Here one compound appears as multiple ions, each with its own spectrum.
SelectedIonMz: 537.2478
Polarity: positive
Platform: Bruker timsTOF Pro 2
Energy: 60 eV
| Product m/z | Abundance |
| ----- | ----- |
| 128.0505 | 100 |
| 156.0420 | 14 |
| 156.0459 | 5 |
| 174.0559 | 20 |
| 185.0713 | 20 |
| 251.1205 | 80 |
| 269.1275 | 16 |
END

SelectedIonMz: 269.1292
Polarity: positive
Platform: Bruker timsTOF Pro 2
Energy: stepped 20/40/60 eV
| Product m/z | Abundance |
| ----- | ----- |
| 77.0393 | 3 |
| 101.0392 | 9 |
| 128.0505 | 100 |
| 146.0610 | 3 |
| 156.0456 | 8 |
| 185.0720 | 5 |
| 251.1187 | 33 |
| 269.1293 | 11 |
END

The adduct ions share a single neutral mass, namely 268.1203 from 537.2478 as [2M+H]+; 268.1219 from 269.1292 as [M+H]+.
Anyone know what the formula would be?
C16H16N2O2
Peak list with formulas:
from the [M+H]+ precursor, 251.1187 C16H15N2O+; 185.0720 C11H9N2O+; 156.0456 C10H6NO+; 128.0505 C9H6N+
Enter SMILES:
O=C(c1nccc2ccccc12)N1CC(O)C2(CC2)C1
